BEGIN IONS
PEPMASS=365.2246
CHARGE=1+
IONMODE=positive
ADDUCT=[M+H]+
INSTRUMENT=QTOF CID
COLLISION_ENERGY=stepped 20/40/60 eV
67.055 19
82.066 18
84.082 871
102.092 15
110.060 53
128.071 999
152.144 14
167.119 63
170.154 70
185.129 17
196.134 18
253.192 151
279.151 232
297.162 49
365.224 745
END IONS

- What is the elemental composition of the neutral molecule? C20H29FN2O3
- Structure, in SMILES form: CC(CNC(=O)N1CCC(OC2CCCC2)CC1)Oc1ccc(F)cc1
